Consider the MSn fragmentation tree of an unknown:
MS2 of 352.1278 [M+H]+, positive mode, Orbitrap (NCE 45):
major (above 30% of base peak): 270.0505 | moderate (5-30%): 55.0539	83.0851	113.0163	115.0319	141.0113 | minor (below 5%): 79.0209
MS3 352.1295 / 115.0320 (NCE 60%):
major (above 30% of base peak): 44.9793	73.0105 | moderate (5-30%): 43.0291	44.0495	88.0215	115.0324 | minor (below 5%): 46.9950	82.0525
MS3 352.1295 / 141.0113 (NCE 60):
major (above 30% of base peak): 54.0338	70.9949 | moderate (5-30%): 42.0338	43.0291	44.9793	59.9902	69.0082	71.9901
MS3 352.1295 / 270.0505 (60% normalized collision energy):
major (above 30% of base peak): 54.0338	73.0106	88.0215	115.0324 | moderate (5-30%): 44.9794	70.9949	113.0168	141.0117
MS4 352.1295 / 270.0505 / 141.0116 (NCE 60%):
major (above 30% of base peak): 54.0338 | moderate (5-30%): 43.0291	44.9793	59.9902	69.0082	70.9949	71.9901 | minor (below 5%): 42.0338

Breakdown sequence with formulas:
C17H20F2N3OS+, minus C13H13F2NO gives C4H7N2S+
C17H20F2N3OS+, minus C12H15F2N gives C5H5N2OS+
C17H20F2N3OS+, minus C6H10 gives C11H10F2N3OS+, minus C6H5F2N gives C5H5N2OS+
Formula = C17H19F2N3OS
Smiles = Cc1nc(NC2CCCCC2)sc1C(=O)Nc1ccc(F)cc1F
Name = 2-(cyclohexylamino)-N-(2,4-difluorophenyl)-4-methyl-1,3-thiazole-5-carboxamide
